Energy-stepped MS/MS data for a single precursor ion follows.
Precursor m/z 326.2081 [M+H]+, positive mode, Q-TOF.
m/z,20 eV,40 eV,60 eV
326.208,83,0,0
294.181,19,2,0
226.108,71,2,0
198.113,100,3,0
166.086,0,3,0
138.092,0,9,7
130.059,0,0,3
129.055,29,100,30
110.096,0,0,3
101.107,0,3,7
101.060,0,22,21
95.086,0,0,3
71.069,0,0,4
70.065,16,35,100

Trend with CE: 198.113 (C10H16NO3+) dominant early, 70.065 (C4H8N+) dominant late.
FRAGMENTS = 294.181 C15H24N3O3+; 226.108 C11H16NO4+; 198.113 C10H16NO3+; 129.055 C6H9O3+; 101.060 C5H9O2+; 70.065 C4H8N+
FORMULA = C16H27N3O4
NAME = methyl 3-methyl-4-[2-(4-methylpiperazine-1-carbonyl)pyrrolidin-1-yl]-4-oxobutanoate
SMILES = COC(=O)CC(C)C(=O)N1CCCC1C(=O)N1CCN(C)CC1
